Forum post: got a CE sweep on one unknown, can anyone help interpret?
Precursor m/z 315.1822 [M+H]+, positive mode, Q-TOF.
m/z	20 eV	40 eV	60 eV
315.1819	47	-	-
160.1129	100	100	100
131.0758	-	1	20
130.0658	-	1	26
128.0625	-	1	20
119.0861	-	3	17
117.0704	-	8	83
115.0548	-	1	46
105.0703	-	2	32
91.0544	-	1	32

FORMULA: C17H22N4O2
SMILES: Cc1noc(C(C)NC(=O)C(C)N2CCc3ccccc3C2)n1
